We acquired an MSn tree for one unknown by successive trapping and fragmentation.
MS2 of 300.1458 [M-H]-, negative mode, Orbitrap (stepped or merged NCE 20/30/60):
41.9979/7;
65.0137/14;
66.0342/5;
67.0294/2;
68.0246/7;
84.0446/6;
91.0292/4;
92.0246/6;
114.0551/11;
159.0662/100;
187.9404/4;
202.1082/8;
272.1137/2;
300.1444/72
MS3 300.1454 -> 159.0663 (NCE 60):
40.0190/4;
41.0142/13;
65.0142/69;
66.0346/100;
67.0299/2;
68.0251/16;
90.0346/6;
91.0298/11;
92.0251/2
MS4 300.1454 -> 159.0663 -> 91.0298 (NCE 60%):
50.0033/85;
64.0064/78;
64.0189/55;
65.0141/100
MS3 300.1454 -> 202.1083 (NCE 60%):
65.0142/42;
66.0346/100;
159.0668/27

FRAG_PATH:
C15H18N5O2- -(C5H6O2)-> C10H12N5-
Proposed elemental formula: C15H19N5O2
Q: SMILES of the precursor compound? C(=O)(NCCNc1cc(-n2cccc2)ncn1)C1CCCO1
